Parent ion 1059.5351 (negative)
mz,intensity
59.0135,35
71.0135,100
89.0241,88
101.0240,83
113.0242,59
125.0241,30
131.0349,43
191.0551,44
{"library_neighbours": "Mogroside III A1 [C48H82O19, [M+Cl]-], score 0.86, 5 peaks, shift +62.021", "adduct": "[M-H]-", "neutral_mass": "1060.5454", "formula": "C52H84O22", "instrument": "Orbitrap ID-X", "collision_energy": "NCE 45"}
